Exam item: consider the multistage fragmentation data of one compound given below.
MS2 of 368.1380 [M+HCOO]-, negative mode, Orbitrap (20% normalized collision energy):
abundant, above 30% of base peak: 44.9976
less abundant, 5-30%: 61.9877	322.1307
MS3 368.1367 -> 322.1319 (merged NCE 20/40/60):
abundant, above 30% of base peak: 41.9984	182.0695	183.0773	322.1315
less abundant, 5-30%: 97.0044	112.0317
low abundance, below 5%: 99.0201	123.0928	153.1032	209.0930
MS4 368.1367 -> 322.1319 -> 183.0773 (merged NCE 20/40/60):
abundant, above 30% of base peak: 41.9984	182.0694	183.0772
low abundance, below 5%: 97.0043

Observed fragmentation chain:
C15H19FN5O5- -(CH2O2)-> C14H17FN5O3- -(C6H6FN3)-> C8H11N2O3-
{"formula": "C14H18FN5O3", "smiles": "O=C(NC1CCOCC1)N1CCN(c2ncc(F)cn2)C(=O)C1", "name": "4-(5-Fluoropyrimidin-2-yl)-N-(oxan-4-yl)-3-oxopiperazine-1-carboxamide"}
